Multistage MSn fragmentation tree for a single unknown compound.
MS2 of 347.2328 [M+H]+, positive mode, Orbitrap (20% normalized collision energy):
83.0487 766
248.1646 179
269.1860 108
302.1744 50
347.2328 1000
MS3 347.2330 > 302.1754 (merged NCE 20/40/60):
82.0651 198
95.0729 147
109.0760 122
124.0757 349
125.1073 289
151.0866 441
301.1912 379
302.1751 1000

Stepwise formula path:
C20H31N2O3+ -(C2H7N)-> C18H24NO3+
Which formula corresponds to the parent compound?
C20H30N2O3
Elucidated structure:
CCN1CCN(C(=O)COc2cccc(C(C)C)c2)CC12CCOC2
